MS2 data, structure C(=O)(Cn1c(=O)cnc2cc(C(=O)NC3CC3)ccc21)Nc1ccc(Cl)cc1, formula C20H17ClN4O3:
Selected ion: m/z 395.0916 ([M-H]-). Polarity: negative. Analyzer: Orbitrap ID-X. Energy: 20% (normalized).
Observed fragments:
41.9979 4
82.0290 6
159.0551 6
185.0342 4
189.0654 15
199.0497 36
203.0444 10
213.0285 5
215.0446 11
215.0811 5
228.0761 14
240.0761 4
242.0916 66
268.0708 100
395.0890 13
